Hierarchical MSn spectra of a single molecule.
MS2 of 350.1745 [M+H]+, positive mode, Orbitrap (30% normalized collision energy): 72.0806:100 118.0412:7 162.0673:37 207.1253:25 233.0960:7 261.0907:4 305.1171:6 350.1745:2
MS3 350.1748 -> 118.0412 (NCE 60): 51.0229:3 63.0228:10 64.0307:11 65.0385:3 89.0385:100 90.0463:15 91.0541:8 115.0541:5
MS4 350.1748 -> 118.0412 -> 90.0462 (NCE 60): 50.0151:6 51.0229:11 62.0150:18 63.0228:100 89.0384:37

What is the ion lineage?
C22H24NO3+ -(C14H18NO2)-> C8H6O+ -(CO)-> C7H6+
Question: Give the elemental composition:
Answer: C22H23NO3
Question: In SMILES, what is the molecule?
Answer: CN(C)CCOC(=O)c1ccc(COc2cccc3ccccc23)cc1
